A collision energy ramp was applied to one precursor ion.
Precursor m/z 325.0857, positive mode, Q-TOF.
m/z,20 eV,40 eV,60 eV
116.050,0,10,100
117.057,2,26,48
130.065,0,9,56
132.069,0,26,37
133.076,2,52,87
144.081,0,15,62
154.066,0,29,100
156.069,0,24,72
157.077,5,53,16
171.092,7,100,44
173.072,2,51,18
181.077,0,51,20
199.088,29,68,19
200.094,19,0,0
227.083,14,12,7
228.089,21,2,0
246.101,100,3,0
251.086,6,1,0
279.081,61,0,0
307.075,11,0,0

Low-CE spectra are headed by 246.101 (C13H14N2O3+); high-CE spectra are headed by 154.066 (C11H8N+).
ADDUCT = [M+H]+
FRAGMENTS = 307.075 C14H15N2O4S+, 279.081 C13H15N2O3S+, 246.101 C13H14N2O3+, 227.083 C13H11N2O2+, 199.088 C12H11N2O+, 181.077 C12H9N2+, 173.072 C10H9N2O+, 171.092 C11H11N2+
FORMULA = C14H16N2O5S
SMILES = CS(=O)(=O)N1CCc2c(NC(=O)C3CC3C(=O)O)cccc21
